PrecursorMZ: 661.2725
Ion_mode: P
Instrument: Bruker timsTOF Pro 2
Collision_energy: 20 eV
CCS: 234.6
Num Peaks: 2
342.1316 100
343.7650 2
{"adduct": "[2M+Na]+", "neutral_mass": "319.1420", "formula": "C17H21NO5", "fragments": "342.1316 C17H21NNaO5+"}
